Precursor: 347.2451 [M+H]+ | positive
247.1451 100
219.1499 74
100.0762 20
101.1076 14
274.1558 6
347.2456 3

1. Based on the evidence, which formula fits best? C19H30N4O2
2. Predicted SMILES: CC(C)N(C)C(=O)NC(Cc1ccccc1)C(=O)N1CCN(C)CC1
3. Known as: 3-methyl-1-[1-(4-methylpiperazin-1-yl)-1-oxo-3-phenylpropan-2-yl]-3-(propan-2-yl)urea
4. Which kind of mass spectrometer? Bruker timsTOF Pro 2
5. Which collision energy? 20 eV
6. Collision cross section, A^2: 183.8
